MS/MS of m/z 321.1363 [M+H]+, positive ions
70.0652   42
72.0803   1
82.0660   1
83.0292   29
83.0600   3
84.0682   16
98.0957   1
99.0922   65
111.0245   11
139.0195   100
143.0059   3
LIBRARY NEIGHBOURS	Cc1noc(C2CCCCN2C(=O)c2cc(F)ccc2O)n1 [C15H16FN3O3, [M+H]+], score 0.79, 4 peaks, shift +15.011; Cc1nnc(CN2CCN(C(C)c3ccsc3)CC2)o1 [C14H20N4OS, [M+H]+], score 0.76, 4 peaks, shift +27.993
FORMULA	C15H17FN4O3
FRAGMENTS	139.0195 C7H4FO2+; 111.0245 C6H4FO+; 99.0922 C5H11N2+; 84.0682 C4H8N2+; 83.0292 C5H4F+; 70.0652 C4H8N+
SMILES	Cc1noc(CN2CCN(C(=O)c3c(O)cccc3F)CC2)n1
INSTRUMENT	Bruker timsTOF Pro 2
COLLISION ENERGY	60 eV
CCS	177.3
